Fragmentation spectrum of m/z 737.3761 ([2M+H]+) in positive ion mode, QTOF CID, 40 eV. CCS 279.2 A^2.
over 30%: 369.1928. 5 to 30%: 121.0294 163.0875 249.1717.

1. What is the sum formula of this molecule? C20H24N4O3
2. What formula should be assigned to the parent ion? C40H49N8O6+
3. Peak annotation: 369.1928 C20H25N4O3+, 249.1717 C13H21N4O+, 121.0294 C7H5O2+
4. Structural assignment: Cc1ncc(C(=O)N2CCN(C(=O)c3ccc(O)cc3)CC2)c(C(C)C)n1
5. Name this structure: 4-{4-[2-methyl-4-(propan-2-yl)pyrimidine-5-carbonyl]piperazine-1-carbonyl}phenol
